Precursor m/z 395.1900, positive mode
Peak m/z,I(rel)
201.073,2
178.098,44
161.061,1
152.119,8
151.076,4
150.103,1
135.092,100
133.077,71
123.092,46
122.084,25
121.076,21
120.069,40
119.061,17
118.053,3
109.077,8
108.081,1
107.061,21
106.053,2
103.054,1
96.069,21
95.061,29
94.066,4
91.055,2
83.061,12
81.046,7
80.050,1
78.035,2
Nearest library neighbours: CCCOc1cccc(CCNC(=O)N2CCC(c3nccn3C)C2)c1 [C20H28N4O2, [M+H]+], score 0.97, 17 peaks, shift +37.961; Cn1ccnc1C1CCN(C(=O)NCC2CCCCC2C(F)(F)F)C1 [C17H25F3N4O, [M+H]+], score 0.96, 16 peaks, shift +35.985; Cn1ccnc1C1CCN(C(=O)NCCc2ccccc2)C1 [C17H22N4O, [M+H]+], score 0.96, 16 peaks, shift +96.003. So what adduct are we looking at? [M+H]+. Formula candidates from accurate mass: C19H24F2N4O3 (+2.7 ppm), C16H28ClF5N2O (+4.3 ppm), C14H24F6N4O2 (+6.0 ppm), C26H28ClF (-9.2 ppm); 95 CHNOPSFCl formulas within 10 ppm. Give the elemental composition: C19H24F2N4O3. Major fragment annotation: 135.092 C8H11N2+; 133.077 C8H9N2+; 123.092 C7H11N2+; 122.084 C7H10N2+; 121.076 C7H9N2+; 120.069 C7H8N2+; 96.069 C5H8N2+; 95.061 C5H7N2+. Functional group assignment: methoxy, urea, benzene ring, pyrrolidine, imidazole. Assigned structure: COc1ccc(CCNC(=O)N2CCC(c3nccn3C)C2)cc1OC(F)F. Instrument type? Bruker timsTOF Pro 2. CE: 60 eV. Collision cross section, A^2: 178.1.
